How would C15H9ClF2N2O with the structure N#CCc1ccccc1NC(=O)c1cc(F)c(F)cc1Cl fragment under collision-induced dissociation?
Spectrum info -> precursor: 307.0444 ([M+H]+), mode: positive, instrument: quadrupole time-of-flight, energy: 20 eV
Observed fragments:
[134.060,28] "C8H8NO+" | [173.992,3] "C7H3ClF2N+" | [174.976,100] "C7H2ClF2O+" | [264.038,7] "C14H9ClF2N+" | [307.045,34] "C15H10ClF2N2O+"
